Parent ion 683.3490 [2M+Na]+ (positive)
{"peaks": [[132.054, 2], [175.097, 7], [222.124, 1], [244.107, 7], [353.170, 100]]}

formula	C16H22N6O2
fragments	353.170 C16H22N6NaO2+; 244.107 C11H15N3NaO2+
smiles	CC1Cc2c(C(=O)NCCn3cnnc3C3CC3)n[nH]c2C(C)O1
instrument	Bruker timsTOF Pro 2
collision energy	60 eV
ccs	257.7
